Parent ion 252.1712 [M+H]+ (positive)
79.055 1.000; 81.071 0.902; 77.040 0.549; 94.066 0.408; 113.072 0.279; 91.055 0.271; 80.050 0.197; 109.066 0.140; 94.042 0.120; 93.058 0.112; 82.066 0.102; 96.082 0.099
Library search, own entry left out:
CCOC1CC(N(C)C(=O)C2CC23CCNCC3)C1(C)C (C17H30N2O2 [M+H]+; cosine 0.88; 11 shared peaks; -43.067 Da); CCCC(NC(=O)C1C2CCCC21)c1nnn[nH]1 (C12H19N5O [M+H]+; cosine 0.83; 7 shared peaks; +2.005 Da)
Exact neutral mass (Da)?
251.1634
Provide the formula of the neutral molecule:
C13H21N3O2
What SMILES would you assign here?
CC1C(=O)NCCN1C(=O)C1CC12CCNCC2
Instrument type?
Bruker timsTOF Pro 2
Energy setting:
60 eV
Collision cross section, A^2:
161.0
